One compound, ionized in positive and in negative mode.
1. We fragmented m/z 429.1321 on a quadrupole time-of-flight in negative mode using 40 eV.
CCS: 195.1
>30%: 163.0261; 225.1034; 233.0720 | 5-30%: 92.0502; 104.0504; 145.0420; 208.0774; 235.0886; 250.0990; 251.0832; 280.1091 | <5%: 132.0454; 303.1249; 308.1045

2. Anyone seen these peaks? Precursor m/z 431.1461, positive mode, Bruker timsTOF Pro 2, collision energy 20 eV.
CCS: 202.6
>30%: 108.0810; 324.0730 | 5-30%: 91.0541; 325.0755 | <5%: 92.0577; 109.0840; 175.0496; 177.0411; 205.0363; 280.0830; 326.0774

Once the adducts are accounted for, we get 430.1394 from 429.1321 as [M-H]-, 430.1388 from 431.1461 as [M+H]+.
1. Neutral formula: C22H18N6O4
2. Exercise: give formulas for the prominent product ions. from the [M-H]- precursor, 251.0832 C15H11N2O2-; 235.0886 C15H11N2O-; 233.0720 C15H9N2O-; 225.1034 C14H13N2O-; 163.0261 C6H3N4O2-
3. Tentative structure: O=C(Cn1c(-c2ncccn2)noc1=O)Nc1ccccc1C(=O)NCc1ccccc1
